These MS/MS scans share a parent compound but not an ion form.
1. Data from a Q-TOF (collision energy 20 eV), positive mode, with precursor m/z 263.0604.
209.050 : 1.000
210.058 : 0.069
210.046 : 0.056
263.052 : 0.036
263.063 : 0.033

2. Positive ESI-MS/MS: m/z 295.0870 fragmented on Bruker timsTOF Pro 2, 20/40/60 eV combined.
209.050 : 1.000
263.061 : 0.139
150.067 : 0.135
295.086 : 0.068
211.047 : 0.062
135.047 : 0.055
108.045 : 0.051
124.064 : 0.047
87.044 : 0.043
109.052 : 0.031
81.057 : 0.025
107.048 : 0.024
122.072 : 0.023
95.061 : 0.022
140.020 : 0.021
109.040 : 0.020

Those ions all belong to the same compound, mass 294.0793 from 263.0604 as [M+H-CH3OH]+, 294.0797 from 295.0870 as [M+H]+.
- So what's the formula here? C12H14N4O3S
- Assigned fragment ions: from the [M+H-CH3OH]+ precursor, 209.050 C8H9N4OS+
- Annotation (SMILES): COC(=O)CCSc1nncn1-c1ccc(OC)nc1
